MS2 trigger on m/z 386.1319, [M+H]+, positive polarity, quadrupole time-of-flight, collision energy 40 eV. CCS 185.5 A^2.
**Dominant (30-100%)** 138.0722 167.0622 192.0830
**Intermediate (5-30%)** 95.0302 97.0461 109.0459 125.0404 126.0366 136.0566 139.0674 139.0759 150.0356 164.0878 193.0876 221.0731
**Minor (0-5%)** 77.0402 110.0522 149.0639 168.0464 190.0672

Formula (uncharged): C20H17F2N3O3
Report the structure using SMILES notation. c1cc(F)ccc1OCc1noc(C2CC(=O)N(c3ccc(F)c(C)c3)C2)n1
Title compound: 1-(4-fluoro-3-methylphenyl)-4-{3-[(4-fluorophenoxy)methyl]-1,2,4-oxadiazol-5-yl}pyrrolidin-2-one
